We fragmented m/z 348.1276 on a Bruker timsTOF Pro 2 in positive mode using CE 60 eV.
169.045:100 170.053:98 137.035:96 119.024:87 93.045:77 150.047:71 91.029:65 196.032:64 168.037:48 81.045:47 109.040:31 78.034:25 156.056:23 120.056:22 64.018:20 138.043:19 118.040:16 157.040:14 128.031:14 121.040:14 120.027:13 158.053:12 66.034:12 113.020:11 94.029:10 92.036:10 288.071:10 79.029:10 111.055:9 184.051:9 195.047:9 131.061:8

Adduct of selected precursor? [M+H]+. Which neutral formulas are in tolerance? C12H27Cl2N3O2S (+0.6 ppm), C16H15F2N5O2 (+2.7 ppm), C15H25NO4S2 (-6.3 ppm); 70 CHNOPSFCl formulas within 10 ppm. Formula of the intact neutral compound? C16H15F2N5O2. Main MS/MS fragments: 196.032 C8H4F2N3O+; 170.053 C7H6F2N3+; 168.037 C7H4F2N3+; 150.047 C7H5FN3+; 137.035 C6H5N2O2+; 119.024 C6H3N2O+; 93.045 C5H5N2+; 91.029 C5H3N2+. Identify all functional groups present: amide, pyridine. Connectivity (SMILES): c12ccc(C(=O)Nc3cccnc3OC(C)C)cn1c(C(F)F)nn2.
